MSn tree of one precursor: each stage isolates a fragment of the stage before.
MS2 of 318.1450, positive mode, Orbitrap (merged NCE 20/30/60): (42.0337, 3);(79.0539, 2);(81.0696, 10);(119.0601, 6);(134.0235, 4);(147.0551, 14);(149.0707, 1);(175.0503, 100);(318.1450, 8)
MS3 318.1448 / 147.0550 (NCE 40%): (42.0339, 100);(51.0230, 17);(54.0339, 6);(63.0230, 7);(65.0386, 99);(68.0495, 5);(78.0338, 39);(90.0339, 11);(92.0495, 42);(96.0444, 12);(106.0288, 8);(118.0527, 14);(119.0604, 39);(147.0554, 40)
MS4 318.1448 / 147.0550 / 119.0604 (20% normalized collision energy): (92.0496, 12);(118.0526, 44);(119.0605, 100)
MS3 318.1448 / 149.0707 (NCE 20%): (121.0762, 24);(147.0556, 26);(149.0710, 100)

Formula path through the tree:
C16H20N3O4+, minus C8H13NO3 gives C8H7N2O+, minus CO gives C7H7N2+
C16H20N3O4+, minus C8H11NO3 gives C8H9N2O+
- Ion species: [M+H]+
- Candidate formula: C16H19N3O4
- SMILES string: C1(NC(=O)c2cn(C)nc2-c2ccco2)CCC(C(=O)O)CC1
